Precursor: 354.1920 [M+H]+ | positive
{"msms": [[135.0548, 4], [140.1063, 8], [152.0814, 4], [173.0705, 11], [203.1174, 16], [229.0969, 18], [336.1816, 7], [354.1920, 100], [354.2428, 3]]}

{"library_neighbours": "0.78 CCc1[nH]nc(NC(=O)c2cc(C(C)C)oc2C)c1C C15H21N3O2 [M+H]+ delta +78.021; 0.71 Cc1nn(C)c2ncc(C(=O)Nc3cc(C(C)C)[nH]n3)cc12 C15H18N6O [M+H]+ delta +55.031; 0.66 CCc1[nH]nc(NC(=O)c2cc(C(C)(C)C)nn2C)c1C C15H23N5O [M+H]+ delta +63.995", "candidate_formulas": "C11H24F5N5O2 (-0.8 ppm), C19H23N5O2 (-1.3 ppm), C14H26F3N5S (-3.9 ppm); 18 CHNOPSFCl formulas within 5 ppm", "formula": "C19H23N5O2", "fragments": "336.1816 C19H22N5O+, 229.0969 C13H13N2O2+, 203.1174 C12H15N2O+, 173.0705 C10H9N2O+, 152.0814 C7H10N3O+, 135.0548 C7H7N2O+", "smiles": "CC(C)c1cc(NC(=O)c2ccc3c(c2)[nH]c(=O)n3C2CCCC2)n[nH]1", "instrument": "Orbitrap ID-X", "collision_energy": "NCE 20%"}
